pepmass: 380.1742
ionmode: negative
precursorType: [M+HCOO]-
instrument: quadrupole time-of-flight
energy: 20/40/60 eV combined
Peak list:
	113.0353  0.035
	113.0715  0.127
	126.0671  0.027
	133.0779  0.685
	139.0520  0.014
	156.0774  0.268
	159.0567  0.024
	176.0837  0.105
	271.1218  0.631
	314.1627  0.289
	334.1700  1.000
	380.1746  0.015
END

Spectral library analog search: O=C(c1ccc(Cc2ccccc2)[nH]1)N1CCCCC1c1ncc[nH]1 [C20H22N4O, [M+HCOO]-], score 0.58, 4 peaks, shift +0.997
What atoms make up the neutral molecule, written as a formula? C16H22FN5O2
State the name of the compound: N-(2-fluoroethyl)-2-({[2-(1-methyl-1H-indazol-3-yl)ethyl]carbamoyl}amino)propanamide
Structure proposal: CC(NC(=O)NCCc1nn(C)c2ccccc12)C(=O)NCCF
